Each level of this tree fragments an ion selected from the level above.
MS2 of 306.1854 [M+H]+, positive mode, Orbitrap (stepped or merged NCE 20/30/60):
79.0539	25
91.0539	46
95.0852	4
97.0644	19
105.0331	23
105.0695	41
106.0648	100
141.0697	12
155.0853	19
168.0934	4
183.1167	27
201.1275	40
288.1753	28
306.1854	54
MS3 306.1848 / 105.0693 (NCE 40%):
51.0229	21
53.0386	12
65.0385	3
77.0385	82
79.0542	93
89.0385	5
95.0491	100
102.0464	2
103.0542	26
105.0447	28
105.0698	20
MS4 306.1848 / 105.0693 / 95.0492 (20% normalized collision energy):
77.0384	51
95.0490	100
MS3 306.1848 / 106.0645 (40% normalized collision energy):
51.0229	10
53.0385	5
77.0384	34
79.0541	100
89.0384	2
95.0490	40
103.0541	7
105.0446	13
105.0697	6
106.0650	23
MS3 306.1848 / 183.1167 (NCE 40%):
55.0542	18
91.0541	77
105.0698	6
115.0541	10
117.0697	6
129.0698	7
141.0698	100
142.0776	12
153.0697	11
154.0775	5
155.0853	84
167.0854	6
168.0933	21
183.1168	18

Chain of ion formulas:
C21H24NO+, minus C13H15NO gives C8H9+
C21H24NO+, minus C14H16O gives C7H8N+
C21H24NO+, minus C7H9NO gives C14H15+
Question: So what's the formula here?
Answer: C21H23NO
Question: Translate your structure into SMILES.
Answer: C1CCC2(C)C(c3ccccc3)NC(c3ccccc3)C2C1=O
Question: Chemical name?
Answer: 7a-methyl-1,3-diphenyloctahydro-4H-isoindol-4-one
